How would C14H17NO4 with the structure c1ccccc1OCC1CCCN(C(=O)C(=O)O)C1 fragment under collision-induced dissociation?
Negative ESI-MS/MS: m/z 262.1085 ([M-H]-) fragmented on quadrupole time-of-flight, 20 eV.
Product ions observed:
'93.034': 100 C6H5O-
'190.123': 17 C12H16NO-
'160.113': 13 C11H14N-
'262.108': 5 C14H16NO4-
